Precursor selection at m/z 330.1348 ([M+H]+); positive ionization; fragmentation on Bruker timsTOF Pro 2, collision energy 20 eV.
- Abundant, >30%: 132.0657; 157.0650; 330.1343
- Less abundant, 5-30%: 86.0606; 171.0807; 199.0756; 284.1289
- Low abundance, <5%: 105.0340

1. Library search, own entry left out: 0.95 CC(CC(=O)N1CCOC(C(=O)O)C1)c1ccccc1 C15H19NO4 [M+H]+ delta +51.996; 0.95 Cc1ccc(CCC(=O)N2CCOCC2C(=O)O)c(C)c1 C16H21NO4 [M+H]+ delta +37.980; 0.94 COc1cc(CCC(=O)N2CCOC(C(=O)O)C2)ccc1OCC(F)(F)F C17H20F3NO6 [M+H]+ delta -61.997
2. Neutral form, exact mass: 329.1263
3. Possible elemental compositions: C18H19NO5 (+3.6 ppm), C16H21F2NO2S (+4.3 ppm), C8H21Cl2N9O (+8.8 ppm); 43 CHNOPSFCl formulas within 10 ppm
4. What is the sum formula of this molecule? C18H19NO5
5. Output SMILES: O=C(O)C1CN(C(=O)CCc2ccc(-c3ccccc3)o2)CCO1
